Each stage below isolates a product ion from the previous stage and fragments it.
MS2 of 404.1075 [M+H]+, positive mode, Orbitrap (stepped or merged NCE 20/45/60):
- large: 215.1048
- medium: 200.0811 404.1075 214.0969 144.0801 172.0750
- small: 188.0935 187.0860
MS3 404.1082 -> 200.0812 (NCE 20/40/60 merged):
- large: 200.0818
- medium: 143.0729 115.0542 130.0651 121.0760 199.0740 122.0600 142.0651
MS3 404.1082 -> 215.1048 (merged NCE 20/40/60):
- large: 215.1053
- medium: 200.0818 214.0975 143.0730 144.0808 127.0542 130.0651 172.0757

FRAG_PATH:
C19H19FN3O4S+ -(C8H9FO3S)-> C11H10N3O+
1. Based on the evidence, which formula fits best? C19H18FN3O4S
2. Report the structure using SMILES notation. COc1ccc(-c2ccc(C)c(NS(=O)(=O)c3ccc(OC)c(F)c3)c2)nn1
